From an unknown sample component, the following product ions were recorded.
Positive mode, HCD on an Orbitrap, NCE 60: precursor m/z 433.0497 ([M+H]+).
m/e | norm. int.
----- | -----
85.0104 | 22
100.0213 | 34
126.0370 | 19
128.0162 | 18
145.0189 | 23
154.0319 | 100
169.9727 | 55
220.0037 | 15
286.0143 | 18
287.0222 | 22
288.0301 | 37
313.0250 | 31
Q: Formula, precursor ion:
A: C17H16F3N2O4S2+
Q: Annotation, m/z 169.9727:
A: C6H4NOS2+
Q: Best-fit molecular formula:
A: C17H15F3N2O4S2
Q: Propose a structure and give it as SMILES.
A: COC(=O)C(C)Sc1nc2c(c(=O)n1-c1ccc(OC(F)(F)F)cc1)SCC2
